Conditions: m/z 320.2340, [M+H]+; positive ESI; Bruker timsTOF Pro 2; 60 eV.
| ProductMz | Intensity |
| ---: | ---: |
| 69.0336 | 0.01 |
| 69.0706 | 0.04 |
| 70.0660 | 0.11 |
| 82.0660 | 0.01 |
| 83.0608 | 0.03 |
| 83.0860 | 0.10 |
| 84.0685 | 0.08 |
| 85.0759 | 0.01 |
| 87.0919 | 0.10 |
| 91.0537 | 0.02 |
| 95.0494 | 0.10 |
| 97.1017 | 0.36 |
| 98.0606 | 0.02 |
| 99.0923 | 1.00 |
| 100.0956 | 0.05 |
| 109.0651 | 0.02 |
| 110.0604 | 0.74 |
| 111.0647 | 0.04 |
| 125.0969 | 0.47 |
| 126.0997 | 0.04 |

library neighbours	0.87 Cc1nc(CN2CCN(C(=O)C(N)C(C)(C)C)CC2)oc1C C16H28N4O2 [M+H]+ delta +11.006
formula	C18H29N3O2
fragments	125.0969 C8H13O+, 110.0604 C6H8NO+, 99.0923 C5H11N2+, 97.1017 C7H13+, 95.0494 C6H7O+, 87.0919 C4H11N2+, 83.0860 C6H11+, 70.0660 C4H8N+
groups	amide; tertiary amine; piperazine
smiles	Cc1nc(CN2CCN(C(=O)C3C(C)(C)C3(C)C)CC2)oc1C
